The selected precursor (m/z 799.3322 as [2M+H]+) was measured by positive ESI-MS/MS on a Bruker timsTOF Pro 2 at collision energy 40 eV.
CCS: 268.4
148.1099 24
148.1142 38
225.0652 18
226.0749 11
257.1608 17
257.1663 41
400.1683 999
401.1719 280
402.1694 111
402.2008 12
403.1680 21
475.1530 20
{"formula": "C21H25N3O3S", "fragments": "257.1663 C16H21N2O+", "groups": "amide; sulfonamide; benzene ring; pyridine; piperidine", "name": "2-[1-(pyridine-3-sulfonyl)piperidine-4-carbonyl]-2,3,4,5-tetrahydro-1H-2-benzazepine", "smiles": "O=C(C1CCN(S(=O)(=O)c2cccnc2)CC1)N1CCCc2ccccc2C1"}
